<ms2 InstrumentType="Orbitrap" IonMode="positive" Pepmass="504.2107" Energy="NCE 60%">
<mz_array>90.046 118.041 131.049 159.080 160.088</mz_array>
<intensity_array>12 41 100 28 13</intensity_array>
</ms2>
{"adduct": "[M+H]+", "candidate_formulas": "C26H28F3N3O4 (+0.5 ppm), C16H34F4N3O8P (+2.9 ppm), C13H33ClF3N9O4S (+3.5 ppm); 140 CHNOPSFCl formulas within 5 ppm", "formula": "C26H28F3N3O4", "fragments": "159.080 C11H11O+, 131.049 C9H7O+", "smiles": "CCCC(Oc1cc(C)c(-n2cc(C(F)(F)F)cn2)c(C)c1)c1ccc(C(=O)NCCC(=O)O)cc1", "name": "glucagon receptor antagonists-4"}
